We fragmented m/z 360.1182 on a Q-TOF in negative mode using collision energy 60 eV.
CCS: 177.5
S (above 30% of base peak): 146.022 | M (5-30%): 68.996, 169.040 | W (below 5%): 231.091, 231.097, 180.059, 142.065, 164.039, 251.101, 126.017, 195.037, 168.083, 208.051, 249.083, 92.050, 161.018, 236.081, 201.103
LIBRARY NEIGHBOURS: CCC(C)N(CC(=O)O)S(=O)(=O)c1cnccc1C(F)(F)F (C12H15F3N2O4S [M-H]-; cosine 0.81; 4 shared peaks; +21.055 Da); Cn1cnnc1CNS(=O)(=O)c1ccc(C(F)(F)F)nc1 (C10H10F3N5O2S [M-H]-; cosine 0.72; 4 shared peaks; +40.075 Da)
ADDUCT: [M+HCOO]-
FORMULA: C14H16F3N3O2
GROUPS: amide, pyridine, piperidine, trifluoromethyl
SMILES: CC1CCC(C(N)=O)CN1C(=O)c1ccc(C(F)(F)F)nc1
